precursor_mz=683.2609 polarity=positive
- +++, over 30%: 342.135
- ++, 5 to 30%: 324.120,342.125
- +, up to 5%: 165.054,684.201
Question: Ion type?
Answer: [2M+H]+
Question: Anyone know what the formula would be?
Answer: C19H19NO5
Question: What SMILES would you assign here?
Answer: COc1ccc(CNC(=O)C2CCOc3ccccc32)cc1C(=O)O
Question: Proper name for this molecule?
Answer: 5-{[(3,4-dihydro-2H-1-benzopyran-4-yl)formamido]methyl}-2-methoxybenzoic acid
Question: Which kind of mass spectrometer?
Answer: Bruker timsTOF Pro 2
Question: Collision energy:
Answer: 20 eV
Question: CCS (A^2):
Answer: 242.5
